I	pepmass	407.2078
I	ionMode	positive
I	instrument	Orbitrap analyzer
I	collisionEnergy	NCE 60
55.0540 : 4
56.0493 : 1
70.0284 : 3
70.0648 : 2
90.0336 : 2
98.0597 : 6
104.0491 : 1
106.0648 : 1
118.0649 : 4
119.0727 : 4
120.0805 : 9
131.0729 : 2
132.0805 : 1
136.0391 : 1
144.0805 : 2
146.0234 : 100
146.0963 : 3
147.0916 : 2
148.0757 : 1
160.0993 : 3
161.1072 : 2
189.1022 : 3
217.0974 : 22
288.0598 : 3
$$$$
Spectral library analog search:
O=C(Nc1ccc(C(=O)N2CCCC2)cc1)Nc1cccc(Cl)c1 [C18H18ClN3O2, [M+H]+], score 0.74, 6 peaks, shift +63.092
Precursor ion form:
[M+H]+
Formula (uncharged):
C23H26N4O3
Annotation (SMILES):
O=C(Nc1ccc(C(=O)N2CCCC2)cc1)C(=O)N1CCN(c2ccccc2)CC1
